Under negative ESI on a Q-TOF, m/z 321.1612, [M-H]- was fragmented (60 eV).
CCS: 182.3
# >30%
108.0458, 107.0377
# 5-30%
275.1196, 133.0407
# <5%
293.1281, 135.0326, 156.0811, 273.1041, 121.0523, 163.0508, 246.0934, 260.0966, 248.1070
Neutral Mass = 322.1681
Precursor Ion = C20H21N2O2-
Fragments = 293.1281 C18H17N2O2-; 275.1196 C18H15N2O-; 133.0407 C7H5N2O-; 108.0458 C6H6NO-; 107.0377 C6H5NO-
Neutral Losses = C2H4 (ethylene) to 293.1281
Formula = C20H22N2O2
Rdbe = 11
Groups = amide; benzene ring; pyridine; pyrrolidine
Name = 3-methyl-5-{8-phenyl-6-azaspiro[3.4]octane-6-carbonyl}pyridin-4-ol
Smiles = Cc1cncc(C(=O)N2CC(c3ccccc3)C3(CCC3)C2)c1O
